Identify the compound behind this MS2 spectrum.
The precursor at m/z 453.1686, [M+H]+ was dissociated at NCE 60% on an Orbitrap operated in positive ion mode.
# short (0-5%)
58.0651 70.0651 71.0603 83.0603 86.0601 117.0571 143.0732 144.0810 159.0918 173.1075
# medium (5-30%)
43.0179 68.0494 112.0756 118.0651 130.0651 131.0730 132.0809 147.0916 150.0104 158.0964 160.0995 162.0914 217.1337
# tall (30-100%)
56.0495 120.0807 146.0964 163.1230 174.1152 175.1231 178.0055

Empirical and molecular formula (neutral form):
C24H25ClN4O3
Write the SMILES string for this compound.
CC(=O)N1CCN(c2ccccc2CNC(=O)c2c(-c3ccccc3Cl)noc2C)CC1
